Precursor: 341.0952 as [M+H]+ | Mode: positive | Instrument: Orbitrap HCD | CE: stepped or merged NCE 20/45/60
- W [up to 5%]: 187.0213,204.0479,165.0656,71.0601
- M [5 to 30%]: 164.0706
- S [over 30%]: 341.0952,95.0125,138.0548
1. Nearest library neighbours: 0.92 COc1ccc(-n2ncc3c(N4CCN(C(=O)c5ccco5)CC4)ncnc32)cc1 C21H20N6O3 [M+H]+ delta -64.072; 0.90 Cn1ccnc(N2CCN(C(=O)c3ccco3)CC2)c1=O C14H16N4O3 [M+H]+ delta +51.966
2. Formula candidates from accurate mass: C18H16N2O3S (-0.7 ppm), C7H16ClF3N6O4 (+1.6 ppm), C13H17ClN6OS (+1.8 ppm), C18H19ClF2S (+4.5 ppm); 49 CHNOPSFCl formulas within 5 ppm
3. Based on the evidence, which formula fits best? C18H16N2O3S
4. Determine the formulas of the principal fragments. 204.0479 C11H10NOS+, 187.0213 C11H7OS+, 165.0656 C8H9N2O2+, 164.0706 C9H10NO2+, 138.0548 C7H8NO2+, 95.0125 C5H3O2+
5. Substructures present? amide, benzene ring, piperazine, furan
6. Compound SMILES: O=C(c1ccco1)N1CCN(c2csc3ccccc3c2=O)CC1
